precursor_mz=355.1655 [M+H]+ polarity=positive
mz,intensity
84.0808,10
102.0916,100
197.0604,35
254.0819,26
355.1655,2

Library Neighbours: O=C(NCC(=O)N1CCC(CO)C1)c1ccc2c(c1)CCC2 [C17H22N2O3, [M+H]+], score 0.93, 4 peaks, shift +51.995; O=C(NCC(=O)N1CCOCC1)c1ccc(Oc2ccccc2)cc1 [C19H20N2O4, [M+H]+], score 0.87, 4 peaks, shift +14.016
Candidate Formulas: C20H22N2O4 (+0.8 ppm), C15H31ClN2OS2 (+4.5 ppm), C13H19FN8O3 (+5.1 ppm); 65 CHNOPSFCl formulas within 10 ppm
Formula: C20H22N2O4
Fragments: 254.0819 C15H12NO3+; 197.0604 C13H9O2+; 102.0916 C5H12NO+; 84.0808 C5H10N+
Smiles: O=C(NCC(=O)N1CCCC(O)C1)c1ccc(Oc2ccccc2)cc1
Instrument: Bruker timsTOF Pro 2
Collision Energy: 20 eV
Ccs: 192.7
